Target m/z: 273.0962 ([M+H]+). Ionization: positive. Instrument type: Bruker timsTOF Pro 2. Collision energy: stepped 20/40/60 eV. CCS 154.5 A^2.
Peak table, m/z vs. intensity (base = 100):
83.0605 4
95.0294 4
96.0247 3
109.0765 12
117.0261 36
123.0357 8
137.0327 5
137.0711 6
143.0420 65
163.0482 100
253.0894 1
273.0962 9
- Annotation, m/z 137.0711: C7H9N2O+
- What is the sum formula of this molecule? C11H11F3N4O
- Any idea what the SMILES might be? c1(C(F)(F)F)ccn(C(C)c2nc(C3CC3)no2)n1
